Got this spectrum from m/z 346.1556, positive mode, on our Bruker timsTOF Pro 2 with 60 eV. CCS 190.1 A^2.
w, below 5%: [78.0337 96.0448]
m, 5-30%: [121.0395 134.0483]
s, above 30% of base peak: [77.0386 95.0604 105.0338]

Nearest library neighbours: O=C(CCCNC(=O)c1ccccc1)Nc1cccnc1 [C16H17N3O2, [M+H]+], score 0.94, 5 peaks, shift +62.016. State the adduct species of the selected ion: [M+H]+. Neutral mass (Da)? 345.1477. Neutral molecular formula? C21H19N3O2. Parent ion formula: C21H20N3O2+. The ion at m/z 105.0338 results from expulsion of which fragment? C14H15N3O. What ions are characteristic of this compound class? 105.0338 = benzoyl; 77.0386 = phenyl. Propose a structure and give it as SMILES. O=C(NC(Cc1ccccc1)C(=O)Nc1cccnc1)c1ccccc1.
